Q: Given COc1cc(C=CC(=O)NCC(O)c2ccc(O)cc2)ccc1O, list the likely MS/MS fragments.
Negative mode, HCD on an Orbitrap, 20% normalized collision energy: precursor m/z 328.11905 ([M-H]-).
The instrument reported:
x <- c(310.10706, 295.08362, 161.02383, 328.11719, 149.06017)
height <- c(1.00, 0.10, 0.07, 0.04, 0.02)
ann <- c("C18H16NO4-", "C17H13NO4-", "C9H5O3-", "C18H18NO5-", "C9H9O2-")
